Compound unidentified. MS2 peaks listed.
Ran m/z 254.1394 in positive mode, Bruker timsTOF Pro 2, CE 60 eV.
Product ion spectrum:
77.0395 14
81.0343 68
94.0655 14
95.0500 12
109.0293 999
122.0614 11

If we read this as [M+H]+, the neutral should be 254.1394 - 1.0073 = 253.1321 Da.
10 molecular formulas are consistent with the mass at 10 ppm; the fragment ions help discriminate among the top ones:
C10H20FNO5 -1.7 ppm, 99%
C14H15N5 -2.5 ppm, 3%
C13H19NO4 +2.8 ppm, 100%
C11H16FN5O -7.0 ppm, 11%
C13H20ClN3 -9.7 ppm, 4%
Most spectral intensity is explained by C13H19NO4; it sits at +2.8 ppm with RDBE 5.
Breaking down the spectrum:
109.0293 C6H5O2+, loss of C7H15NO2
81.0343 C5H5O+, loss of C8H15NO3
Product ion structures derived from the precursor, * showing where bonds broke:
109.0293 *C(=O)c1occc1C
81.0343 *c1occc1C
It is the C13H19NO4 compound drawn as COCC1CC(OC)CN1C(=O)c1occc1C.
